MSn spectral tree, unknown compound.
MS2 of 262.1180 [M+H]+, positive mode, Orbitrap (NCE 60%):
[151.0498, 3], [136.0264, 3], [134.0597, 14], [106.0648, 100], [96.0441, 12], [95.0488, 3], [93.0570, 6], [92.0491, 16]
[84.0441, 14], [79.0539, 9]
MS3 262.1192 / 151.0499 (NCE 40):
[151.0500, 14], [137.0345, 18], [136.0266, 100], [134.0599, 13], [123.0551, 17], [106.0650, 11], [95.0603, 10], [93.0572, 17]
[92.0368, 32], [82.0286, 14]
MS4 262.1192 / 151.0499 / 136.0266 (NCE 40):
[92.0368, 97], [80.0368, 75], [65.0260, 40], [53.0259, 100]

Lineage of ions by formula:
C13H16N3O3+, minus C6H9NO gives C7H7N2O2+, minus CH3 gives C6H4N2O2+
- Elemental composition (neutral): C13H15N3O3
- Structure, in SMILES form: O=C1CCC(NC(=O)CCc2cccnc2)C(=O)N1
